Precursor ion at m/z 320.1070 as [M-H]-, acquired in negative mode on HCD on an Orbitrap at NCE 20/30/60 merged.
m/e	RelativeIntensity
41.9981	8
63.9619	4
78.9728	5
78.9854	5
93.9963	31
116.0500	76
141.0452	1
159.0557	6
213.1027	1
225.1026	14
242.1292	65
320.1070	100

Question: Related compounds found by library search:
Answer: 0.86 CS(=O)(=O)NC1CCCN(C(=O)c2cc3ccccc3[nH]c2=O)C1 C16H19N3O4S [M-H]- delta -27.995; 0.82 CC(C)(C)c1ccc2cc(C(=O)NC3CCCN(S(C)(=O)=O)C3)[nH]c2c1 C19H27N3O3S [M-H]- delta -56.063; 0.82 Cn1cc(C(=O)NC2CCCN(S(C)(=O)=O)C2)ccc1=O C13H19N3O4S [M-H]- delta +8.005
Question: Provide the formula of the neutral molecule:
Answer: C15H19N3O3S
Question: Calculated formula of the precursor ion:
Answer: C15H18N3O3S-
Question: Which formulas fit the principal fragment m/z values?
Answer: 242.1292 C14H16N3O-; 225.1026 C14H13N2O-; 116.0500 C8H6N-; 93.9963 CH4NO2S-; 41.9981 CNO-
Question: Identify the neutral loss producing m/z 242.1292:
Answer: CH2O2S
Question: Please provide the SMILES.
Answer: CS(=O)(=O)N1CCCC(NC(=O)c2cc3ccccc3[nH]2)C1
